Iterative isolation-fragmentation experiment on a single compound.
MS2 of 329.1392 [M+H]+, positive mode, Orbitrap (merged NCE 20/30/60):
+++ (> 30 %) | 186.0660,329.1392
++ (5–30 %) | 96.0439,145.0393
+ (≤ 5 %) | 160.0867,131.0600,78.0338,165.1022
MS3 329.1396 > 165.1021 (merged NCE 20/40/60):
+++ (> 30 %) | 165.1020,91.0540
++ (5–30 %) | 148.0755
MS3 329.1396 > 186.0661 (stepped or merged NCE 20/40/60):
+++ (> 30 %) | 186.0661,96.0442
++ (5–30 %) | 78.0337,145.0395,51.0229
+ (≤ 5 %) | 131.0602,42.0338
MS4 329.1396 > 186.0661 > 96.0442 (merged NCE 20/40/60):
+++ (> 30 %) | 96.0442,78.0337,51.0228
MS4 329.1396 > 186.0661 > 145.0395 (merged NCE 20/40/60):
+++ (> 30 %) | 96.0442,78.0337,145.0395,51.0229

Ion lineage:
C20H17N4O+ -(C10H9N)-> C10H8N3O+ -(C2H3N)-> C8H5N2O+
Question: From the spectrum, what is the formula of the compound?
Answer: C20H16N4O
Question: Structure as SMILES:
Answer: Cc1c(C(=O)Nc2ccc3ccccc3c2)cnn1-c1ccccn1
